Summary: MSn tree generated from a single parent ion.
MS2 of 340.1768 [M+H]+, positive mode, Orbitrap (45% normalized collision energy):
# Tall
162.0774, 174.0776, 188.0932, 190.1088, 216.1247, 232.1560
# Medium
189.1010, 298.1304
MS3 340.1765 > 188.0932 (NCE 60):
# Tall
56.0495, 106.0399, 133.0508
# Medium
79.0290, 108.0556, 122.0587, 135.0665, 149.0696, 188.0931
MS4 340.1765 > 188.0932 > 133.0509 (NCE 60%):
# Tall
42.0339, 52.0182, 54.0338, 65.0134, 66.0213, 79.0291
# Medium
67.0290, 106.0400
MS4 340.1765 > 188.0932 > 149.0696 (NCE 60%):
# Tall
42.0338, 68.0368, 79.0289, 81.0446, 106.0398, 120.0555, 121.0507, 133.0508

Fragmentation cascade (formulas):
C18H22N5O2+ -(C9H12O2)-> C9H10N5+ -(C3H5N)-> C6H5N4+
C18H22N5O2+ -(C9H12O2)-> C9H10N5+ -(C3H3)-> C6H7N5+
{"formula": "C18H21N5O2", "smiles": "n1(C)cnc2c(N(CCC)CC3COc4ccccc4O3)ncnc21"}
